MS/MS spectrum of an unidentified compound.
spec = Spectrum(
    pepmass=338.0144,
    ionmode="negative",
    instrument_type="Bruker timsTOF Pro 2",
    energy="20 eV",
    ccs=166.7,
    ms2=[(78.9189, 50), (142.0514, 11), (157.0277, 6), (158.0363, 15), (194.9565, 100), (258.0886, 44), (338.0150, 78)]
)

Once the [M-H]- adduct is accounted for, M = 338.0144 + 1.0073 = 339.0217 Da.
Allowing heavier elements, C13H14BrN3O3 fits at -0.5 ppm (RDBE 8).
The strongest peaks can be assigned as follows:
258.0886 C13H12N3O3-, loss of hydrogen bromide (BrH)
194.9565 C7H4BrN2-, loss of C6H9NO3
158.0363 C8H4N3O-, loss of C5H9BrO2
142.0514 C6H8NO3-, loss of C7H5BrN2
78.9189 Br-, loss of C13H13N3O3; bromide
Bond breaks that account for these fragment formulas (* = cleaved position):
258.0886 *c1cccn2ncc(C(=O)NC3CCOCC3O)c12
194.9565 *c1cnn2cccc(Br)c12
158.0363 *NC(=O)c1cnn2cccc(*)c12
142.0514 *C(=O)NC1CCOCC1O
Annotation: O=C(NC1CCOCC1O)c1cnn2cccc(Br)c12, C13H14BrN3O3
